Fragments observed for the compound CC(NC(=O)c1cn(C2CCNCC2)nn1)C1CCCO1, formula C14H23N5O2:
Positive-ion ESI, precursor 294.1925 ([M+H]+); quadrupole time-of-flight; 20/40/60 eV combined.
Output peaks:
84.081, 100 (C5H10N+) / 294.193, 51 (C14H24N5O2+) / 211.122, 25 / 116.107, 17 (C6H14NO+) / 99.081, 16 (C6H11O+) / 183.113, 13 / 151.087, 7 / 82.066, 6 (C5H8N+) / 81.070, 3 (C6H9+) / 196.120, 2 (C8H14N5O+)
